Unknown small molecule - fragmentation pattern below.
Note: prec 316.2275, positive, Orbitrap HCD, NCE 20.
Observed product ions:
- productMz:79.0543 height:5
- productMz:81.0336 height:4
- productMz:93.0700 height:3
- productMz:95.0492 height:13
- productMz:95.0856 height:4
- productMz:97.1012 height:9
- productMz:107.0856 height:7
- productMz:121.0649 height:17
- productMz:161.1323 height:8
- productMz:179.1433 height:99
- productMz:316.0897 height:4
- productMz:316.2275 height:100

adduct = [M+H]+
neutral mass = 315.2198
precursor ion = C20H30NO2+
formula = C20H29NO2
rdbe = 7
np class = Alkaloids > Peptide alkaloids > Simple amide alkaloids
smiles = CCCCCCCC=CC=CC(=O)NCCc1ccc(O)cc1
name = (2E,4E)-N-[2-(4-hydroxyphenyl)ethyl]dodeca-2,4-dienamide
reported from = Anacyclus pyrethrum
